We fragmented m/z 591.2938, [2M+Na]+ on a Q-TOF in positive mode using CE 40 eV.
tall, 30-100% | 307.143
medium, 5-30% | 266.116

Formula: C17H20N2O2
Name: N-(3,5-dimethyl-1,2-oxazol-4-yl)-2-(1,2,3,4-tetrahydronaphthalen-1-yl)acetamide
Smiles: Cc1noc(C)c1NC(=O)CC1CCCc2ccccc21
